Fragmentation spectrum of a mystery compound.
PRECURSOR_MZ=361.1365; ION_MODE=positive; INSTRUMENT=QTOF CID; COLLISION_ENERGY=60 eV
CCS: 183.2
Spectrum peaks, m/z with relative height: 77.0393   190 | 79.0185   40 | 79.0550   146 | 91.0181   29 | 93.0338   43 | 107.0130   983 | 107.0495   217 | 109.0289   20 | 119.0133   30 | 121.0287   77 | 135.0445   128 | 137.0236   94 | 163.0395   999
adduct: [M+H]+
formula: C19H18F2N2O3
smiles: O=C(c1cccc2c1OCCO2)N1CCN(c2cc(F)ccc2F)CC1
